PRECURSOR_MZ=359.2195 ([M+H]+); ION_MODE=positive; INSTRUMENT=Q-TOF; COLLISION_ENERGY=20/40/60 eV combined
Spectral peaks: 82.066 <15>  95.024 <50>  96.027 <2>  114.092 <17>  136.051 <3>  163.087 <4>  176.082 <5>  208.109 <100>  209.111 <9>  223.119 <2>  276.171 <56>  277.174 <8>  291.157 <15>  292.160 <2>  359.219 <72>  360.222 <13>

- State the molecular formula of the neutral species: C18H26N6O2
- Report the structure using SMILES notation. COC1CC(Cn2ccc(N)n2)N(C(=O)c2ccnn2C2CCCC2)C1
